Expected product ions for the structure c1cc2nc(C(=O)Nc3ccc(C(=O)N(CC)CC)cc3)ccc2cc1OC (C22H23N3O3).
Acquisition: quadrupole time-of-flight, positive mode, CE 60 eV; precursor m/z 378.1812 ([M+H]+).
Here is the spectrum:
# HIGH [30-100%]
158.0606
# MID [5-30%]
143.0371,146.0241
# LOW [0-5%]
103.0545,115.0420
